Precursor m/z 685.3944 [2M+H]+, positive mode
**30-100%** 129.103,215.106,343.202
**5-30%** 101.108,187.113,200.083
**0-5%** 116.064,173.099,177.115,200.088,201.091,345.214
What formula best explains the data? C20H26N2O3. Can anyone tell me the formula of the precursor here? C40H53N4O6+. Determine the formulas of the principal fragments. 343.202 C20H27N2O3+; 215.106 C14H15O2+; 129.103 C6H13N2O+. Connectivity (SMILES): Cc1cc2c(cc1C)C1(CCO2)CC1C(=O)N1CCCN(C)C(=O)C1. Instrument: Bruker timsTOF Pro 2. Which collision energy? 20/40/60 eV combined. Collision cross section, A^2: 262.2.
